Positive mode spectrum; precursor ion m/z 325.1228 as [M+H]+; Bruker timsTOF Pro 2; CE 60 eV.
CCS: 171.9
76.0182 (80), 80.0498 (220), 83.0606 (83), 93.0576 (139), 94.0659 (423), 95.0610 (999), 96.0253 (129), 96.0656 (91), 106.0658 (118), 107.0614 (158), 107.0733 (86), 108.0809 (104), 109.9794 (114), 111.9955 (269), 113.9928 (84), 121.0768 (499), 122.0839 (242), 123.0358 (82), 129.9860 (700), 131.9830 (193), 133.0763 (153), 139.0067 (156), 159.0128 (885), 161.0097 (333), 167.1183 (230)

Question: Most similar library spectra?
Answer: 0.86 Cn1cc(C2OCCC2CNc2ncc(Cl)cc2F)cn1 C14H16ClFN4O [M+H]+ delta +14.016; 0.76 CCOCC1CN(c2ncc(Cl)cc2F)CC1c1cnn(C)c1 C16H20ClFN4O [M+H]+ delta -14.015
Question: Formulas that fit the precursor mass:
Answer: C16H16N6S (-0.6 ppm), C15H18ClFN4O (+0.6 ppm), C20H17FO3 (-2.0 ppm), C15H20F4OS (-4.9 ppm), C10H20F4N2O3S (+7.6 ppm); 61 CHNOPSFCl formulas within 10 ppm
Question: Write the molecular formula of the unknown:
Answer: C15H18ClFN4O
Question: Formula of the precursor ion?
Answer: C15H19ClFN4O+
Question: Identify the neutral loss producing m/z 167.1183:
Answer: C6H4ClFN2
Question: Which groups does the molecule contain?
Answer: pyridine, pyrazole, aryl fluoride, aryl chloride
Question: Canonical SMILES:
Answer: Cn1cc(C2OCCCC2CNc2ncc(Cl)cc2F)cn1
Question: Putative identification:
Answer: 5-chloro-3-fluoro-N-{[(2R,3S)-2-(1-methyl-1H-pyrazol-4-yl)oxan-3-yl]methyl}pyridin-2-amine
